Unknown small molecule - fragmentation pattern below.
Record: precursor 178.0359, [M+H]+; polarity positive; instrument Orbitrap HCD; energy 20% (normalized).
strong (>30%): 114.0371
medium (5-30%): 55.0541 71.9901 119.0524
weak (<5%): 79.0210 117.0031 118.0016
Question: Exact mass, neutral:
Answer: 177.0282
Question: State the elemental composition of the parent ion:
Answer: C6H12NOS2+
Question: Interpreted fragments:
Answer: 119.0524 C5H11OS+, 114.0371 C5H8NS+, 71.9901 C2H2NS+, 55.0541 C4H7+
Question: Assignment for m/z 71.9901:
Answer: C2H2NS+
Question: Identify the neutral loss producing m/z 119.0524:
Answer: CHNS
Question: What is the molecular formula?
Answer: C6H11NOS2
Question: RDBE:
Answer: 2
Question: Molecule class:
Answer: Sulfoxides
Question: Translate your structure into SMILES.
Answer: C[S+]([O-])CCCCN=C=S
Question: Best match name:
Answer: 4-Methylsulfinylbutyl isothiocyanate
Question: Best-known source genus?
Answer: Brassica
